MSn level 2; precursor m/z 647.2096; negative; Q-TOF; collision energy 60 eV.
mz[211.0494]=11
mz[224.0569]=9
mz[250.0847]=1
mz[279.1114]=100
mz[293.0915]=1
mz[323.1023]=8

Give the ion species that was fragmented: [2M-H]-. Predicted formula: C16H15F3N2O2. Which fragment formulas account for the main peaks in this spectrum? 279.1114 C15H14F3N2-; 211.0494 C10H6F3N2-. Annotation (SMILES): CC1(C(=O)O)CCN(c2ccnc3cc(C(F)(F)F)ccc23)C1.
